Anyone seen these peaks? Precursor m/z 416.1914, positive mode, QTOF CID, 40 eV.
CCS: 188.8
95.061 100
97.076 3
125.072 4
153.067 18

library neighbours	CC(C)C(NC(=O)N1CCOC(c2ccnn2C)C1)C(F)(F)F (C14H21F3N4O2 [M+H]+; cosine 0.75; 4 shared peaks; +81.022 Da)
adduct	[M+H]+
neutral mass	415.1831
formula	C18H24F3N5O3
fragments	95.061 C5H7N2+
smiles	Cc1nn(CC(F)(F)F)c(C)c1C1COCCN1C(=O)COCc1nccn1C
